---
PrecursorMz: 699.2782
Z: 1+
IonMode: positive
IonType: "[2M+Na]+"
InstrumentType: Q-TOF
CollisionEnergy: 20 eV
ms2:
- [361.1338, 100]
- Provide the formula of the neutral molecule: C17H20F2N2O3
- Assign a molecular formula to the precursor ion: C34H40F4N4NaO6+
